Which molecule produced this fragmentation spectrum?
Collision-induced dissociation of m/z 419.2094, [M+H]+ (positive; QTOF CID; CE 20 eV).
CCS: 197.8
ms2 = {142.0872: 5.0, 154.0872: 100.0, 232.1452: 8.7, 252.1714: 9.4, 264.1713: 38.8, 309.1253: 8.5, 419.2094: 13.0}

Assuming [M+H]+, what neutral mass results? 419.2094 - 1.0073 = 418.2021 Da.
Of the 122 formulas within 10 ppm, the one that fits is C21H27FN4O4 (+1.2 ppm, RDBE 10).
My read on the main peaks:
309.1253 C15H18FN2O4+, loss of C6H10N2
142.0872 C7H12NO2+, loss of C14H16FN3O2
Product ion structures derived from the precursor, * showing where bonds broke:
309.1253 *C1C(CNC(=O)c2c(O)cccc2F)CC(=O)N1CCOC
142.0872 *C1CC(=O)N(CCOC)C1*
Hence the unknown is COCCN1C(=O)CC(CNC(=O)c2c(O)cccc2F)C1c1cnn(C(C)C)c1, corresponding to C21H27FN4O4.
